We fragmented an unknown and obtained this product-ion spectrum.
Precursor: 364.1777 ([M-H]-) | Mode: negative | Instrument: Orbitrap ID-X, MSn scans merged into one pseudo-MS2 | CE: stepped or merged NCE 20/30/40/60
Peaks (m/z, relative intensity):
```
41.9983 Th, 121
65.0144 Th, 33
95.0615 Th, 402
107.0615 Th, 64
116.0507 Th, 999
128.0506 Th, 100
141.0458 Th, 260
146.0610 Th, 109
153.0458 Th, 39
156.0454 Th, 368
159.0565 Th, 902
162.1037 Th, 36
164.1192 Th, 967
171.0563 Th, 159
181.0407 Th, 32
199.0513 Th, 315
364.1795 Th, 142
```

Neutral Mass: 365.1852
Fragments: 164.1192 C9H14N3-; 159.0565 C9H7N2O-; 156.0454 C10H6NO-; 116.0507 C8H6N-; 95.0615 C5H7N2-
Formula: C20H23N5O2
Rdbe: 12
Groups: amide, benzene ring, indole, piperidine, pyrazole
Smiles: Cc1cc(C2CCCN(C(=O)Cn3cc(C(N)=O)c4ccccc43)C2)n[nH]1
